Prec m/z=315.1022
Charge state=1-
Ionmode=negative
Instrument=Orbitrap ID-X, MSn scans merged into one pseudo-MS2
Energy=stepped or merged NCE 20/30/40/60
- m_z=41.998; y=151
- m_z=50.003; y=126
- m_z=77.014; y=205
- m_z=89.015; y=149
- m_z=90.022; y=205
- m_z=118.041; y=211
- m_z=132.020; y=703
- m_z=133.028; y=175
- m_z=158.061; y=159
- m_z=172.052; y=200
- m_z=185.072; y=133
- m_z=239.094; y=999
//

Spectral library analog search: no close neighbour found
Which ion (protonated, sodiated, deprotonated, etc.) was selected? [M-H]-
Formula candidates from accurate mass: C11H22F2N2O2S2 (+1.3 ppm), C21H16O3 (-1.5 ppm), C15H17N4O2P (+1.8 ppm), C13H18ClFN4O2 (-2.4 ppm), C14H16N6OS (-3.6 ppm); 29 CHNOPSFCl formulas within 5 ppm
So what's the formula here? C14H16N6OS
Main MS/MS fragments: 41.998 CNO-
List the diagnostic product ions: 41.998 = cyanate
What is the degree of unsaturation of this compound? 10
Structure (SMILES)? CSCCC(C(=O)Nc1ccn2nnnc2c1)n1cccc1
